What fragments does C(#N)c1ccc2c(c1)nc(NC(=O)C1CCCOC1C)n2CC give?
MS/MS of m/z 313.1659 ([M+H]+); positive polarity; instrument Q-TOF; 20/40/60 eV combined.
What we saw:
# abundant (over 30%)
159.0670 [C8H7N4+] / 185.0463 [C9H5N4O+] / 187.0983 [C10H11N4+] / 213.0776 [C11H9N4O+] / 313.1664 [C17H21N4O2+]
# less abundant (5 to 30%)
99.0806 [C6H11O+] / 117.0450 / 130.0403 / 157.0516 [C8H5N4+]
# low abundance (up to 5%)
90.0343 / 105.0450 / 127.0754 [C7H11O2+] / 132.0561 / 158.0588
